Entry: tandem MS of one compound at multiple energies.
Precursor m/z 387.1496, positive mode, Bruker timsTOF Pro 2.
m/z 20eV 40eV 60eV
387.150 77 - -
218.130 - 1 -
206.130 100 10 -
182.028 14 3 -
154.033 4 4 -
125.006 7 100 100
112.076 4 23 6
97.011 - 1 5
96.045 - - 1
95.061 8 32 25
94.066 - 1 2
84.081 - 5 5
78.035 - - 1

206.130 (C11H16N3O+) dominates at low energy and 125.006 (C6H5OS+) at high energy.
ADDUCT	[M+H]+
FORMULA	C19H22N4O3S
NAME	1-{2-[(5-methylthiophen-2-yl)formamido]acetyl}-N-(pyridin-4-yl)piperidine-4-carboxamide
SMILES	c1cc(NC(=O)C2CCN(C(=O)CNC(=O)c3ccc(C)s3)CC2)ccn1
